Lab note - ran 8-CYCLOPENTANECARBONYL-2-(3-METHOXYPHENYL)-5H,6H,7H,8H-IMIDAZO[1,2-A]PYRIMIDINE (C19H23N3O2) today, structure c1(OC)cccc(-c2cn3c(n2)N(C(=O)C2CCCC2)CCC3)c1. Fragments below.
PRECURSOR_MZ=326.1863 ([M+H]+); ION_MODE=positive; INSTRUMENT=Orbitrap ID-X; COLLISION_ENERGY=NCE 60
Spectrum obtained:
(230.1288 100.0) [C13H16N3O+] (228.1132 2.8) [C13H14N3O+] (215.1052 15.7) [C12H13N3O+] (203.1177 2.7) [C12H15N2O+] (202.0972 19.2) [C11H12N3O+] (187.1102 4.6) [C11H13N3+] (69.0695 23.0) [C5H9+]
